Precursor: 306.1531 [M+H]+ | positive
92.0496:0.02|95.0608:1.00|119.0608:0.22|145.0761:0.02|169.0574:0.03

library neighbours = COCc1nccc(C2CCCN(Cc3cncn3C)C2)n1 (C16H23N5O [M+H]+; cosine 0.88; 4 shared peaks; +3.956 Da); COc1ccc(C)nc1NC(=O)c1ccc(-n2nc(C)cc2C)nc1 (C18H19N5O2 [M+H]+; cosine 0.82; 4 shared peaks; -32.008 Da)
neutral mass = 305.1452
formula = C15H17F2N5
rdbe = 9
smiles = CC(NCc1cnn(C)c1)c1nc2ccccc2n1C(F)F
instrument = Bruker timsTOF Pro 2
collision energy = 60 eV
ccs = 164.4
